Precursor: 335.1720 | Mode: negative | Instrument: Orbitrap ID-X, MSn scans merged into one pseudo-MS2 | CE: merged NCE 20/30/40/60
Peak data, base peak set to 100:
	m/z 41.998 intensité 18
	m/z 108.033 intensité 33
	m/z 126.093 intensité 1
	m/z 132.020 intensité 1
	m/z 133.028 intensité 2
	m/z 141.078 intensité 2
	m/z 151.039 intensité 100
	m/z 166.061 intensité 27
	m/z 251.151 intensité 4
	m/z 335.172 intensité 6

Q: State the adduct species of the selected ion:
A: [M-H]-
Q: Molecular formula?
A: C16H24N4O4
Q: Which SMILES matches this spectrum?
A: COc1ncc(NC(=O)NC2CC(C)(C)OC2(C)C)cc1C(N)=O
